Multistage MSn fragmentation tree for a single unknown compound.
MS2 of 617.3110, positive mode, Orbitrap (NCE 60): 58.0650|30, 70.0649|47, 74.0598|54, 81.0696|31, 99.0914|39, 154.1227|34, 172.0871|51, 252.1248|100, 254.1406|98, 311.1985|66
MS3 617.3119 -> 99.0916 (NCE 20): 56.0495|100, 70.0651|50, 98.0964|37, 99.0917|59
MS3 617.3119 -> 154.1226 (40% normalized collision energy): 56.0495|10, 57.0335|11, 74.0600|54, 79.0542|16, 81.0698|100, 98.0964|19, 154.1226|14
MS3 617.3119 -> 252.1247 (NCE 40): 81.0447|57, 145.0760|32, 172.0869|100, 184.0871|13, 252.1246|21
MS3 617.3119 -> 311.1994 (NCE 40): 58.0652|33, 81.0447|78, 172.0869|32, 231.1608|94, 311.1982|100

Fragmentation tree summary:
C33H42ClN8O2+ -(C28H31ClN6O2)-> C5H11N2+
C33H42ClN8O2+ -(C24H26ClN7O)-> C9H16NO+
C33H42ClN8O2+ -(C19H28ClN3O2)-> C14H14N5+
Question: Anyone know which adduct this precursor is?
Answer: [M+H]+
Question: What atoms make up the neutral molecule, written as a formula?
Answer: C33H41ClN8O2
Question: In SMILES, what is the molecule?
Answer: CCC(=O)NC1CCC(N2C(=O)N(c3ccccc3Cl)Cc3cnc(Nc4ccc(N5CCN(C)CC5)c(C)c4)nc32)CC1
